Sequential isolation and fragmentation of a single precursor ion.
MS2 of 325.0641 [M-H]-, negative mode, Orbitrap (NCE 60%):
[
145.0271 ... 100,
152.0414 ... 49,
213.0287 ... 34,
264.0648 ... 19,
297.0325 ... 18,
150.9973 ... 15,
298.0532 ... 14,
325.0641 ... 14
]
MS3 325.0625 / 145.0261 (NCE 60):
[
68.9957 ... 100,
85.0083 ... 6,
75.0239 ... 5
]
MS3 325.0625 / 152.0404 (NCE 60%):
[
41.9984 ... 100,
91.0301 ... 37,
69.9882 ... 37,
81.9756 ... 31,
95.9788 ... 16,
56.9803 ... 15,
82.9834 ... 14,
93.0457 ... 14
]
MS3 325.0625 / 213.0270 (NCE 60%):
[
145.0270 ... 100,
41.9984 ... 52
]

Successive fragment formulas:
C15H12F3N2OS-, minus C8H4F3O gives C7H8N2S-
formula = C15H13F3N2OS
smiles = C1CCc2sc(NC(=O)c3cccc(C(F)(F)F)c3)nc2C1
